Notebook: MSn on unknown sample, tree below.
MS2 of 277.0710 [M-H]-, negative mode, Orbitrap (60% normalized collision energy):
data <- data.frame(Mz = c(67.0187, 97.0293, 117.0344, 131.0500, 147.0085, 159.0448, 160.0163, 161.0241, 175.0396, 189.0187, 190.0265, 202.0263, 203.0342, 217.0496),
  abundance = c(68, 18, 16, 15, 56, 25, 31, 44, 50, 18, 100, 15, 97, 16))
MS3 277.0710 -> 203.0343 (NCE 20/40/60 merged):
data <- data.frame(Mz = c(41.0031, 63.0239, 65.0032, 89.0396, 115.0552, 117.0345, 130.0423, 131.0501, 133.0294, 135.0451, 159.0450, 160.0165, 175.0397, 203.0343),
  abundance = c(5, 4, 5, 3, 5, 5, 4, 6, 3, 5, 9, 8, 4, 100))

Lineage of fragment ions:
C14H13O6- -(C3H6O2)-> C11H7O4-
- Molecular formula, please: C14H14O6
- Annotation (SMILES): COc1cc(OC)c2c(=O)cc(CCC(=O)O)oc2c1
